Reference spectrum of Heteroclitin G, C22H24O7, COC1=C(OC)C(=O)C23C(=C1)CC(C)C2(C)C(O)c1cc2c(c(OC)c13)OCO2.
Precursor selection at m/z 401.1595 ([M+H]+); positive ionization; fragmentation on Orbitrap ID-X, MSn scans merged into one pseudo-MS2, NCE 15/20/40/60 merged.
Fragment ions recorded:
+++ (30-100%) | 341.1017 [C19H17O6+], 383.1490 [C22H23O6+], 298.0837 [C17H14O5+], 313.1070 [C18H17O5+]
++ (5-30%) | 355.1537 [C21H23O5+], 283.0603 [C16H11O5+], 255.0651 [C15H11O4+], 326.0785 [C18H14O6+], 165.0546 [C9H9O3+]
+ (0-5%) | 227.0704 [C14H11O3+], 269.0809 [C16H13O4+], 311.0551 [C17H11O6+], 280.0731 [C17H12O4+], 309.0756 [C18H13O5+], 325.1432 [C20H21O4+], 237.0548 [C15H9O3+], 265.0495 [C16H9O4+], 279.1018 [C18H15O3+], 324.1357 [C20H20O4+], 271.0602 [C15H11O5+]
